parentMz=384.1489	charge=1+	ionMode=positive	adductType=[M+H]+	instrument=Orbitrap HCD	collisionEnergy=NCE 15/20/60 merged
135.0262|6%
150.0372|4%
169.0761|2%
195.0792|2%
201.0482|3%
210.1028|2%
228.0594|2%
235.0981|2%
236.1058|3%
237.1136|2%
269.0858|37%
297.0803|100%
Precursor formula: C19H22N5O2S+. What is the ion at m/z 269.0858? C14H13N4S+. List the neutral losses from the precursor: C4H9NO (morpholine) to 297.0803. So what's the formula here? C19H21N5O2S. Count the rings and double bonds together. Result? 12. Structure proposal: Cc1ccc(-n2ncc3c(C)nnc(SCC(=O)N4CCOCC4)c32)cc1.
